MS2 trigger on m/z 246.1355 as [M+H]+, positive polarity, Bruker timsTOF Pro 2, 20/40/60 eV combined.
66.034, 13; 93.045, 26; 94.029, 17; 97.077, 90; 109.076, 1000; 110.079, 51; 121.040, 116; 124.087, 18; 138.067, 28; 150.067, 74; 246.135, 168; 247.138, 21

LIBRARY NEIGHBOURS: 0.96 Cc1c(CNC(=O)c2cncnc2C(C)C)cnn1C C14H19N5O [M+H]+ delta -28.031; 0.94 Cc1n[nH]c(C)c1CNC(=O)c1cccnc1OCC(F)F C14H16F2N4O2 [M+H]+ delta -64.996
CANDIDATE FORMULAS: C12H15N5O (+2.3 ppm), C10H20N3O2P (-4.4 ppm), C11H19NO5 (+7.8 ppm); 8 CHNOPSFCl formulas within 10 ppm
FORMULA: C12H15N5O
FRAGMENTS: 150.067 C7H8N3O+, 121.040 C6H5N2O+, 109.076 C6H9N2+, 97.077 C5H9N2+
SMILES: Cc1ncncc1C(=O)NCc1cnn(C)c1C
